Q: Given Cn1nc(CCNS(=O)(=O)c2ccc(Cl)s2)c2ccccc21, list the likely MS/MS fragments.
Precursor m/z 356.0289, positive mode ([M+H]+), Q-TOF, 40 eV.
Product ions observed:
strong (>30%): 145.077 159.093 [C10H11N2+]
medium (5-30%): 117.059 118.063 119.062 131.062 144.069 174.104 [C10H12N3+]
weak (<5%): 91.055 92.051 106.066 130.066 [C9H8N+] 132.082 132.952 180.919 [C4H2ClO2S2+] 238.066 [C10H12N3O2S+]
